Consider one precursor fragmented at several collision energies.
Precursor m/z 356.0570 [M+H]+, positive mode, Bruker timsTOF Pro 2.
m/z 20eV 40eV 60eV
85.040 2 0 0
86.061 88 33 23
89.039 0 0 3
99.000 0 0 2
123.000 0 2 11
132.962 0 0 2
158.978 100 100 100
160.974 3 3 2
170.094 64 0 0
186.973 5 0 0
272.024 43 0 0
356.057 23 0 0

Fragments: 272.024 C12H12Cl2NO2+, 170.094 C7H12N3O2+, 158.978 C7H5Cl2+, 123.000 C7H4Cl+, 86.061 C4H8NO+
Formula: C15H15Cl2N3O3
Smiles: Cc1noc(C2COCCN2C(=O)Cc2c(Cl)cccc2Cl)n1
